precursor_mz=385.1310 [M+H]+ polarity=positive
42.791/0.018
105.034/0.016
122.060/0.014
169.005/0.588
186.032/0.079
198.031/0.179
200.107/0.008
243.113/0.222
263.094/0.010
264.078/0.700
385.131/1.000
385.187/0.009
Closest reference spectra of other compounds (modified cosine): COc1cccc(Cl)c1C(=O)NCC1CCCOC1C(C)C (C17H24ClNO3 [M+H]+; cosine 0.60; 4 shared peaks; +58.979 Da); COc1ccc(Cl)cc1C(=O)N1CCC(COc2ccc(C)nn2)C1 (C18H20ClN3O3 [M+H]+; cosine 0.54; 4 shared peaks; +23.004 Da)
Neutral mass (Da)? 384.1241
Formula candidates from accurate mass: C19H17FN4O4 (+0.9 ppm), C21H21ClN2O3 (-0.9 ppm), C18H24O7S (-1.4 ppm), C16H30Cl2N2S2 (+2.5 ppm), C22H16N4O3 (+3.9 ppm); 67 CHNOPSFCl formulas within 5 ppm
Top-ranked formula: C21H21ClN2O3
Formula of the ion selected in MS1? C21H22ClN2O3+
Annotate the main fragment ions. 264.078 C14H15ClNO2+, 243.113 C14H15N2O2+, 169.005 C8H6ClO2+
Determine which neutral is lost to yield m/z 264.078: C7H7NO
Canonical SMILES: COc1cc(Cl)ccc1C(=O)N1CC2CC(NC(=O)c3ccccc3)C1C2
Instrument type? Orbitrap ID-X
Collision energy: NCE 20
